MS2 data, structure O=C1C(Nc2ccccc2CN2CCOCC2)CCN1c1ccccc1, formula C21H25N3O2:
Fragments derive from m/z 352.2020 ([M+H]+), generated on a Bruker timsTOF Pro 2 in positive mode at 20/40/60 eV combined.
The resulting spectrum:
strong (>30%): 265.1340 [C17H17N2O+]
medium (5-30%): 132.0816 [C9H10N+] 144.0817 [C10H10N+] 117.0581 [C8H7N+] 352.2021 [C21H26N3O2+] 106.0659 [C7H8N+] 158.0611 [C10H8NO+]
weak (<5%): 130.0661 [C9H8N+] 115.0551 [C9H7+] 91.0550 [C7H7+] 237.1388 [C16H17N2+] 120.0819 [C8H10N+] 131.0739 [C9H9N+] 105.0705 [C8H9+]
